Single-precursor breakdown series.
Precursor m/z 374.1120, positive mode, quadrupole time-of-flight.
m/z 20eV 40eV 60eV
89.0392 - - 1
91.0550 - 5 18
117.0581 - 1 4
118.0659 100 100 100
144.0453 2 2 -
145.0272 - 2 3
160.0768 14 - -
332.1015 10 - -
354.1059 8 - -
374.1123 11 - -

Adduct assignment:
[M+H]+
Elemental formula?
C19H14F3N3O2
Suggested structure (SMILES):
c1cccc2c1CC(c1nc(C(F)(F)c3ccc(F)cc3)no1)N2C(C)=O
